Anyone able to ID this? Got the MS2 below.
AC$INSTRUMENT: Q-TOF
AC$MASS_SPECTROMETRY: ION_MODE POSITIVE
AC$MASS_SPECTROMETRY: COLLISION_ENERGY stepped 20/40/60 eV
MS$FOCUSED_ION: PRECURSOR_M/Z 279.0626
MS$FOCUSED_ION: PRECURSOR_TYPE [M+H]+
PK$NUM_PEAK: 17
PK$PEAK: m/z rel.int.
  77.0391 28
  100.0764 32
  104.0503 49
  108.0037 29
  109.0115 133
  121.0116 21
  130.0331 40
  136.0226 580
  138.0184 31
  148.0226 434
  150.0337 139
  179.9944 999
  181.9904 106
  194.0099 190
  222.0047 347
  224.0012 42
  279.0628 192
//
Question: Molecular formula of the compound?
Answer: C13H14N2OS2
Question: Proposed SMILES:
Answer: C=CCNC(=O)CSCc1nc2ccccc2s1
Question: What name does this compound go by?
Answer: 2-{[(1,3-benzothiazol-2-yl)methyl]sulfanyl}-N-(prop-2-en-1-yl)acetamide
